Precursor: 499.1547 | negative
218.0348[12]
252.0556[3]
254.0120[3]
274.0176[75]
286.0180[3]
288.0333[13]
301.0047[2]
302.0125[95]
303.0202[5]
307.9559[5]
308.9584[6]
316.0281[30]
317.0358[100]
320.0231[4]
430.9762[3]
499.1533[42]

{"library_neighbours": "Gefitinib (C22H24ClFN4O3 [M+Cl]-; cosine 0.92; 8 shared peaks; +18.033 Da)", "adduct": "[M-H]-", "formula": "C25H26ClFN4O4", "precursor_ion": "C25H25ClFN4O4-", "groups": "methoxy, tertiary amine, aniline nitrogen, benzene ring, pyrrolidine, pyrimidine, aryl fluoride", "smiles": "O(CCN1CC2(CC2)C2(C1)OCCO2)c1cc2c(Nc3ccc(F)c(Cl)c3)ncnc2cc1OC", "name": "Simotinib", "instrument": "Orbitrap ID-X", "collision_energy": "merged NCE 20/45/60"}
